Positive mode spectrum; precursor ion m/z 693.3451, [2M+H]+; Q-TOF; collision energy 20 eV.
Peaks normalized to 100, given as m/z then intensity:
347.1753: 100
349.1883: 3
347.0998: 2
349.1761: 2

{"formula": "C22H22N2O2", "fragments": "347.1753 C22H23N2O2+"}
